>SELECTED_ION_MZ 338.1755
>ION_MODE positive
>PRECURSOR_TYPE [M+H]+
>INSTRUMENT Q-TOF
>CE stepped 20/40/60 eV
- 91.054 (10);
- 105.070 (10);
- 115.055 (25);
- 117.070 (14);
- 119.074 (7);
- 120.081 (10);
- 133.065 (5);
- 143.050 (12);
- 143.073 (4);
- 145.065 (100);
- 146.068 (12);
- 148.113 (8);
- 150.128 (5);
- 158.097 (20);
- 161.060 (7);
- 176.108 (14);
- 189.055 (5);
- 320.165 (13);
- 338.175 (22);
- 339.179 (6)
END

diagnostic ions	91.054 = benzyl/tropylium
formula	C21H23NO3
groups	lactone; amide; benzene ring
smiles	CCc1cccc(CC)c1NC(=O)C1(C)Cc2ccccc2C(=O)O1
